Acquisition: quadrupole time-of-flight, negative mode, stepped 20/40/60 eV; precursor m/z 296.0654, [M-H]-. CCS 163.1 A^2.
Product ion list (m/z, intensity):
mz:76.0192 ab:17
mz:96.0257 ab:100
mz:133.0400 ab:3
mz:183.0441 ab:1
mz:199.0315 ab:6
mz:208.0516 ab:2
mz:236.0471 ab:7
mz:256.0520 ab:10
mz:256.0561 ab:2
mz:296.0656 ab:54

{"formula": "C13H10F3N3O2", "smiles": "O=C(Nc1cccc(OCC(F)F)n1)c1ccncc1F"}
